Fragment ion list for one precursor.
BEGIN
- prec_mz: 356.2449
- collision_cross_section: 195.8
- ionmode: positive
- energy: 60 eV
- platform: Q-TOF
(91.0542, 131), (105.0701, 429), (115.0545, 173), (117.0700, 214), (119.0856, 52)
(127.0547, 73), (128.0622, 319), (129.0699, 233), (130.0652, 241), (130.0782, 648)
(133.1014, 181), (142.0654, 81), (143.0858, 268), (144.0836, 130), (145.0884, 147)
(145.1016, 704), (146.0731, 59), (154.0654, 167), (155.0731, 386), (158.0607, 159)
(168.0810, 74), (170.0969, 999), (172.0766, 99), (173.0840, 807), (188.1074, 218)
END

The [M+H]+ assignment implies a neutral mass of 356.2449 - 1.0073 = 355.2376 Da.
Note: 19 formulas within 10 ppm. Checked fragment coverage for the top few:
C20H29N5O +1.2 ppm, 98%
C17H30FN5O2 -2.1 ppm, 60%
C18H34N3O2P -3.5 ppm, 58%
Looks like C20H29N5O is the answer: fragments fit, +1.2 ppm, RDBE 9.
Product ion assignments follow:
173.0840 C9H9N4+, loss of C11H21NO
170.0969 C12H12N+, loss of C8H18N4O
155.0731 C11H9N+, loss of C9H21N4O
145.1016 C11H13+, loss of C9H17N5O
130.0782 C10H10+, loss of C10H20N5O
128.0622 C10H8+, loss of C10H22N5O
105.0701 C8H9+, loss of C12H21N5O
Fragment-to-structure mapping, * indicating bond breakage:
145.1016 *CCc1c(C)cc(C)cc1C*
105.0701 *c1cc(C)cc(C)c1*
Output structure CN(C)C(CNC(=O)N1CCc2c(C)cc(C)cc2C1)c1cnn(C)c1, formula C20H29N5O.
